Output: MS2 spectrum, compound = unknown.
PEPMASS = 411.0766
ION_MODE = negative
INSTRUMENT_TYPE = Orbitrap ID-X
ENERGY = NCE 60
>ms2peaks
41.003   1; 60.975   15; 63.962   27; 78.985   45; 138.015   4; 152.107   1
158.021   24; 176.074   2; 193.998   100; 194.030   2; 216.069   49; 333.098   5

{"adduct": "[M-H]-", "formula": "C16H20ClF3N2O3S", "smiles": "CS(=O)(=O)N(CC(=O)Nc1cc(C(F)(F)F)ccc1Cl)C1CCCCC1"}
